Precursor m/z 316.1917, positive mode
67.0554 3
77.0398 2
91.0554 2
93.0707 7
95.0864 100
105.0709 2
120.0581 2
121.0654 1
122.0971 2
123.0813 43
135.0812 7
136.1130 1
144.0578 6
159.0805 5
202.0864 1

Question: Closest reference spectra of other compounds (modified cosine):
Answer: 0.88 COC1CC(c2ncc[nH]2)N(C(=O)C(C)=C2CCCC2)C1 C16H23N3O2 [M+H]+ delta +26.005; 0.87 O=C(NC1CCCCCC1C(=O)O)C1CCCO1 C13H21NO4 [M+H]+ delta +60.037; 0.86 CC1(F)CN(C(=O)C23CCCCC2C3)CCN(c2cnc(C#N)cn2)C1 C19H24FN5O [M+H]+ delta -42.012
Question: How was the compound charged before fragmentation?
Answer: [M+H]+
Question: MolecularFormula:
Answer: C19H25NO3
Question: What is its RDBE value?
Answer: 8
Question: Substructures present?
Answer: amide; alcohol; methoxy; benzene ring; pyrrolidine
Question: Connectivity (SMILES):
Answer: COc1cccc(C2CC(O)CN2C(=O)C(C)=C2CCCC2)c1
Question: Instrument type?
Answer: Bruker timsTOF Pro 2
Question: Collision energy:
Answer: 40 eV
Question: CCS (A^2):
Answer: 173.3
